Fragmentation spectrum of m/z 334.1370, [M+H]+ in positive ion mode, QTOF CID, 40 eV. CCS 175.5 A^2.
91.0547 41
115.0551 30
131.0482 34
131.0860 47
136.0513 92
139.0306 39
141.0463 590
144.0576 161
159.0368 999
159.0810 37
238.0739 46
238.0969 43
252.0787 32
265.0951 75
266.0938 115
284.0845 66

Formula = C17H17F2N3O2
Smiles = c1(C(=O)N2Cc3ccc(O)cc3C3(CC3)C2)cn(C)nc1C(F)F
